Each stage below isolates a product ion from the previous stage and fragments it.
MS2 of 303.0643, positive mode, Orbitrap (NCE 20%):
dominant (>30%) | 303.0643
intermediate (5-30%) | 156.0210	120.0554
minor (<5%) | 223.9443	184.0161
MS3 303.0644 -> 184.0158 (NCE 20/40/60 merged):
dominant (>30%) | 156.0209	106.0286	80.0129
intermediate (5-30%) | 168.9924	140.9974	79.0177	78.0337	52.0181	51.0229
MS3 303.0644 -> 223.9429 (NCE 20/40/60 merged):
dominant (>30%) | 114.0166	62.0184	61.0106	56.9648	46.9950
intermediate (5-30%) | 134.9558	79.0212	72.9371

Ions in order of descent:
C14H12ClN4O2+ -(C6H5N3)-> C8H7ClNO2+
Question: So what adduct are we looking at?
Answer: [M+H]+
Question: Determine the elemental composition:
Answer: C14H11ClN4O2
Question: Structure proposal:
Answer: COc1ccc(NC(=O)c2ccc3nccn3n2)cc1Cl
